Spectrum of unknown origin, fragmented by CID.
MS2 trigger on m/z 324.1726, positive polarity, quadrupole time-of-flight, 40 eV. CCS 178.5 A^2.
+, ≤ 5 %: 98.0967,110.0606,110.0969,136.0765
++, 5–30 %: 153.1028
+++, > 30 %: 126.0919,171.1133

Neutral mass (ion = [M+H]+): 324.1726 - 1.0073 = 323.1653 Da.
Of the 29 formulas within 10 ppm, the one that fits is C16H22FN3O3 (+2.5 ppm, RDBE 7).
How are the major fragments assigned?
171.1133 C8H15N2O2+, loss of C8H8FNO
126.0919 C7H12NO+, loss of C9H11FN2O2
110.0969 C7H12N+, loss of C9H11FN2O3
Structural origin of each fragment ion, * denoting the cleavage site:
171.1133 *C(C)N1CCCC(O)(C(N)=O)C1
126.0919 *C(C)N1CCCC(*)(O)C1
The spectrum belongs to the C16H22FN3O3 compound Cc1ccc(NC(=O)C(C)N2CCCC(O)(C(N)=O)C2)c(F)c1.
